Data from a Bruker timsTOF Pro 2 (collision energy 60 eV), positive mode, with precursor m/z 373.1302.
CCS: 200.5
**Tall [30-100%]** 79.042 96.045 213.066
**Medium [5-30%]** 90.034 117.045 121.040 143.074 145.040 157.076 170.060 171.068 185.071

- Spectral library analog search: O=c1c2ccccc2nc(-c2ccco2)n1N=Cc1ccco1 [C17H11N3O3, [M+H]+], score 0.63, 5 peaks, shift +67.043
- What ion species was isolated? [M+H]+
- Which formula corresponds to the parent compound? C21H16N4O3
- Translate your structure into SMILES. Cc1onc(-c2ccncc2)c1C(=O)Nc1ccc(Oc2ccncc2)cc1
- Structure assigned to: 5-methyl-3-(pyridin-4-yl)-N-[4-(pyridin-4-yloxy)phenyl]-1,2-oxazole-4-carboxamide
